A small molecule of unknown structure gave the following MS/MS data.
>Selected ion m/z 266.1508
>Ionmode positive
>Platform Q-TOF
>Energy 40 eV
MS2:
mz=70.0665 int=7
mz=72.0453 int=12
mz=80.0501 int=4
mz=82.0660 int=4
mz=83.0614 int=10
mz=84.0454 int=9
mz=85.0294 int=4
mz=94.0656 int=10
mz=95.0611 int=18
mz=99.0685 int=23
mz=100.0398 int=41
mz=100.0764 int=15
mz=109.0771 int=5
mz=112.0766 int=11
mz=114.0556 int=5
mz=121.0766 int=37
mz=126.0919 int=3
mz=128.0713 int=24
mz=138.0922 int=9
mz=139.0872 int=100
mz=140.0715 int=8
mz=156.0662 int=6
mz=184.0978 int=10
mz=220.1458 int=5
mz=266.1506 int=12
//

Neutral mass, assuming [M+H]+: 266.1508 - 1.0073 = 265.1435 Da.
The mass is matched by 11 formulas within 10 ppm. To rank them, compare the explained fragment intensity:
C13H19N3O3 +3.3 ppm, 98%
C7H20N7O2P +7.2 ppm, 83%
C10H20FN3O4 -1.0 ppm, 42%
The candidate C13H19N3O3 wins on explained fragment intensity; error +3.3 ppm, RDBE 6.
Annotated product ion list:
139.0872 C7H11N2O+, loss of C6H9NO2
128.0713 C6H10NO2+, loss of C7H10N2O
121.0766 C7H9N2+, loss of C6H11NO3
100.0764 C5H10NO+, loss of C8H10N2O2; methylene-morpholinium
100.0398 C4H6NO2+, loss of C9H14N2O
99.0685 C5H9NO+, loss of C8H11N2O2
95.0611 C5H7N2+, loss of C8H13NO3
Fragment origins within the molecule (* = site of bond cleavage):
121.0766 *CC(*)Cn1cc(C)cn1
100.0764 *CC1CN(*)CCO1
100.0398 *N(*)C1CCOC1=O
99.0685 *CC1CN(*)CCO1
Compound: Cc1cnn(CC2CN(C3CCOC3=O)CCO2)c1; Formula: C13H19N3O3
